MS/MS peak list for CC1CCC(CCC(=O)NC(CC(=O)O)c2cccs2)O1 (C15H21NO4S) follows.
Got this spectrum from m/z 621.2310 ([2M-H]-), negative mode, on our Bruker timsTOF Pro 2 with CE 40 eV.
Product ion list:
156.1028,0.12|170.0276,0.06|266.1222,0.02|310.1118,1.00
